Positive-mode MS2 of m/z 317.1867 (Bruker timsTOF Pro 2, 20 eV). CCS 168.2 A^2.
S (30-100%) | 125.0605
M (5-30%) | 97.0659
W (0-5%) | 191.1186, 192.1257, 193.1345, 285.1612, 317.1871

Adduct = [M+H]+
Candidate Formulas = C10H26ClFN6O2 (+1.4 ppm), C18H24N2O3 (+2.3 ppm), C8H22F2N8O3 (+3.6 ppm), C15H28N2O3S (-8.4 ppm); 24 CHNOPSFCl formulas within 10 ppm
Formula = C18H24N2O3
Precursor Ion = C18H25N2O3+
Fragments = 193.1345 C11H17N2O+, 191.1186 C11H15N2O+, 125.0605 C7H9O2+, 97.0659 C6H9O+
Smiles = COCc1ccc(CNc2ccccc2N2CCC(O)CC2)o1
